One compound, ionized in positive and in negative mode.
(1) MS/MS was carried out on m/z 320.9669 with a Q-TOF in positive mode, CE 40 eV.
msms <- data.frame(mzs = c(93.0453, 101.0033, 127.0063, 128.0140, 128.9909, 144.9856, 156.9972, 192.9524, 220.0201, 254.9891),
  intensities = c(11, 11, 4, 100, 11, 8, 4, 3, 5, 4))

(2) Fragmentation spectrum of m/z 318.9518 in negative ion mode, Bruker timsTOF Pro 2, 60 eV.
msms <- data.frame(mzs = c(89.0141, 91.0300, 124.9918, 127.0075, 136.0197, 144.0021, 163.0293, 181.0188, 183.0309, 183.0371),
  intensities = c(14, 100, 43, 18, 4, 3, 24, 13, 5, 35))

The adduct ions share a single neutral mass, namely 319.9596 from 320.9669 as [M+H]+; 319.9591 from 318.9518 as [M-H]-.
- Molecular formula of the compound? C11H7Cl2FN2O2S
- Assign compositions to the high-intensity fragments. from the [M-H]- precursor, 124.9918 C5H2ClN2-; 91.0300 C5H3N2-; 89.0141 C5HN2-
- Canonical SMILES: O=S(=O)(Nc1ncccc1Cl)c1ccc(F)cc1Cl
